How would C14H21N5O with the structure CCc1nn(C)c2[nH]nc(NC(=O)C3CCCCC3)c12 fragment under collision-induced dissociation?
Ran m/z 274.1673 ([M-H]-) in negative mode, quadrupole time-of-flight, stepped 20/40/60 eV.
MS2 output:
large (above 30% of base peak): m/z 134.060 / 149.084 / 274.168
medium (5-30%): m/z 119.037
Collision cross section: 174.8
